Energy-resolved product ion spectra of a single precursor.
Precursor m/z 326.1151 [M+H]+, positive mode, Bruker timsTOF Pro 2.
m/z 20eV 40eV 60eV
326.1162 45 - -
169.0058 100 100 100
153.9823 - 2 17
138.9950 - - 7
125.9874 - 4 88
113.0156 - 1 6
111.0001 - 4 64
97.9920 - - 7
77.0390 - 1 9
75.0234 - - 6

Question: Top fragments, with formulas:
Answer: 169.0058 C8H6ClO2+, 153.9823 C7H3ClO2+, 125.9874 C6H3ClO+, 111.0001 C6H4Cl+
Question: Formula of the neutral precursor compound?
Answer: C16H20ClNO4
Question: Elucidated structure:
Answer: COc1cc(Cl)ccc1C(=O)N1CCCC(CCC(=O)O)C1
